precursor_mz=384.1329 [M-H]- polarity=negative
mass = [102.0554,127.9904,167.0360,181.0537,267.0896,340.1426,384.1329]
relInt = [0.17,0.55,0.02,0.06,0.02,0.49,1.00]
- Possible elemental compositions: C17H24ClN3O5 (-0.7 ppm), C17H25FN3O2PS (+3.3 ppm), C16H29Cl2NO5 (-5.5 ppm), C20H26Cl2FNO (+6.8 ppm); 104 CHNOPSFCl formulas within 10 ppm
- Which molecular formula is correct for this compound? C17H24ClN3O5
- Functional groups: carboxylic acid; amide; pyridine; morpholine; aryl chloride
- Give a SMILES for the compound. CN(C)C(=O)COCC1CN(c2ncc(C(=O)O)cc2Cl)CC(C)(C)O1
- Annotated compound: 5-chloro-6-(6-{[(dimethylcarbamoyl)methoxy]methyl}-2,2-dimethylmorpholin-4-yl)pyridine-3-carboxylic acid
- Instrument: Bruker timsTOF Pro 2
- Collision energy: 20 eV
- CCS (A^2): 225.8
